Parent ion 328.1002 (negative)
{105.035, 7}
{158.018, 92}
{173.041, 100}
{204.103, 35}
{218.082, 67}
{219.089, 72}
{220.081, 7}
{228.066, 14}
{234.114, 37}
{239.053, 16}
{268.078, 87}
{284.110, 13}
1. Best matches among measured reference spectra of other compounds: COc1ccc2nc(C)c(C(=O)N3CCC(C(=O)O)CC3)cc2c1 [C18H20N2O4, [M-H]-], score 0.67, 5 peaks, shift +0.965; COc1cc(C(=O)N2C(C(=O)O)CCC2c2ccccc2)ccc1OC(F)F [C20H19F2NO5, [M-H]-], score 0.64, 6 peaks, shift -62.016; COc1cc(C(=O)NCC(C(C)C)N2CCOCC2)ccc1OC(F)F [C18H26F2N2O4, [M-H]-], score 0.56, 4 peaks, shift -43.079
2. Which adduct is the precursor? [M-H]-
3. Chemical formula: C15H17F2NO5
4. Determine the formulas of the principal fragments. 268.078 C13H12F2NO3-; 219.089 C12H13NO3-; 158.018 C7H4F2O2-
5. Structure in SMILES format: COc1cc(C(=O)N2CCC(C(=O)O)CC2)ccc1OC(F)F
6. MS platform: Bruker timsTOF Pro 2
7. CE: 40 eV
8. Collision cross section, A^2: 185.3
